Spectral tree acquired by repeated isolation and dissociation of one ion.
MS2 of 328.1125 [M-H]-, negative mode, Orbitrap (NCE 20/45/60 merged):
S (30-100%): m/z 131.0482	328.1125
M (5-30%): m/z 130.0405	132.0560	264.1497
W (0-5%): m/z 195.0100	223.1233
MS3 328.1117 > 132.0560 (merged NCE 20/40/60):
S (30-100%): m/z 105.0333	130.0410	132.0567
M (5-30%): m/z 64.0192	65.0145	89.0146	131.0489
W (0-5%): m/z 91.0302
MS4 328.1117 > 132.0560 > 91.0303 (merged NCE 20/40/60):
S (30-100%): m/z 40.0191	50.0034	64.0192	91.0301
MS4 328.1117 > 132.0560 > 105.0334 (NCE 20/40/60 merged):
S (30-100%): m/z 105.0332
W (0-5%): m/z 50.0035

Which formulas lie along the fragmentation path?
C17H18N3O2S- -(C10H12O2S)-> C7H6N3- -(C2H3N)-> C5H3N2-
C17H18N3O2S- -(C10H12O2S)-> C7H6N3- -(C2H3)-> C5H3N3-
{"formula": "C17H19N3O2S", "smiles": "Cc1cc(C)c(C)c(S(=O)(=O)Nc2ccn3nccc3c2)c1C"}
